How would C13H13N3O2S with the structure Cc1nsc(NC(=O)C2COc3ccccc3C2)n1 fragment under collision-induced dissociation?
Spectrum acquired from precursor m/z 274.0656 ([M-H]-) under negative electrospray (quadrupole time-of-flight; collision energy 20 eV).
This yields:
{114.0135, 87} {119.0498, 4} {147.0455, 91} {201.0676, 31} {274.0657, 100}
